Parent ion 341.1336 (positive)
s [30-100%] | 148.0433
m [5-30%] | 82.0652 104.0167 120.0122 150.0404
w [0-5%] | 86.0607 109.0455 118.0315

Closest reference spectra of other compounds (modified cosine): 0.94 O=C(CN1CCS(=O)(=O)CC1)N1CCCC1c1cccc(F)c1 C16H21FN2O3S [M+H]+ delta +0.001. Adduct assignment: [M+H]+. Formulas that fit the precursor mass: C16H21FN2O3S (+1.9 ppm), C18H22ClFO3 (+6.4 ppm), C8H20ClF3N6O3 (+7.6 ppm), C14H20F4N2OS (+9.0 ppm), C21H21FOS (-10.0 ppm); 70 CHNOPSFCl formulas within 10 ppm. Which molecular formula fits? C16H21FN2O3S. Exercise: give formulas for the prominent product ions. 148.0433 C5H10NO2S+; 120.0122 C3H6NO2S+; 109.0455 C7H6F+; 104.0167 C3H6NOS+; 82.0652 C5H8N+. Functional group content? amide; sulfone; tertiary amine; benzene ring; pyrrolidine; aryl fluoride. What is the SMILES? O=C(CN1CCS(=O)(=O)CC1)N1CCCC1c1ccc(F)cc1. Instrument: Bruker timsTOF Pro 2. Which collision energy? 60 eV. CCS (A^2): 180.7.
